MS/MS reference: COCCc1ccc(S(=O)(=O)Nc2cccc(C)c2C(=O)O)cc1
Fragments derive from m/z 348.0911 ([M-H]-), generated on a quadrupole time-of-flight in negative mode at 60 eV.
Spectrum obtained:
high (> 30 %):
106.066 [C7H8N-] 105.058
mid (5–30 %):
206.096 194.096 193.090 154.009 [C7H6O2S-]
low (≤ 5 %):
259.070 208.112 195.106 119.050 [C8H7O-] 104.050 [C7H6N-] 90.047 [C7H6-]
CCS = 191.1
